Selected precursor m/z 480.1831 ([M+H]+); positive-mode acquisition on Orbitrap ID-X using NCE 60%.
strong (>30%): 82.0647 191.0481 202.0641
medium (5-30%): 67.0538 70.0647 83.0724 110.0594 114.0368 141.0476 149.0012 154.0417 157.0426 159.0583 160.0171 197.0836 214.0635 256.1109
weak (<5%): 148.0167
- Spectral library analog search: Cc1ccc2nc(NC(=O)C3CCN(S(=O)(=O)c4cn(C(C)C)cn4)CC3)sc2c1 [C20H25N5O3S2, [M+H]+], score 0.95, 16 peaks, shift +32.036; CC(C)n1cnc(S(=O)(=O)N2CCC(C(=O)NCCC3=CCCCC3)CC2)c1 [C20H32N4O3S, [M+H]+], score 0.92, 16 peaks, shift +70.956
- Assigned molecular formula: C22H30ClN5O3S
- Count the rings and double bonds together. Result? 10
- Functional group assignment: amide, aniline nitrogen, sulfonamide, benzene ring, piperidine, piperazine, imidazole
- Molecule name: 1-(3-CHLOROPHENYL)-4-(1-{[1-(PROPAN-2-YL)-1H-IMIDAZOL-4-YL]SULFONYL}PIPERIDINE-4-CARBONYL)PIPERAZINE
- Structure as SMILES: CC(C)n1cnc(S(=O)(=O)N2CCC(C(=O)N3CCN(c4cccc(Cl)c4)CC3)CC2)c1
